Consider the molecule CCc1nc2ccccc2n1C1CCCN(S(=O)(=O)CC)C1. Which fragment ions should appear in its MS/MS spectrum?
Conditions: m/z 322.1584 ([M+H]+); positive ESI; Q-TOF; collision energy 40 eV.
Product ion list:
**MAJOR, 30-100%** 84.0815
**MODERATE, 5-30%** 112.1127; 122.0275; 147.0923; 176.0745
**MINOR, 0-5%** 82.0659; 83.0736
CCS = 174.9
